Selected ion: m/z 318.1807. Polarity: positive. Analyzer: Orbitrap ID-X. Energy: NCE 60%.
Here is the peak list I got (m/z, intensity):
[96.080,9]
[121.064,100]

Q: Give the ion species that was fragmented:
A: [M+H]+
Q: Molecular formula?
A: C17H23N3O3
Q: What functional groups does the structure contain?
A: methoxy, secondary amine, benzene ring, piperidine
Q: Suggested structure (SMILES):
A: COCC1(c2nc(Cc3ccc(OC)cc3)no2)CCNCC1
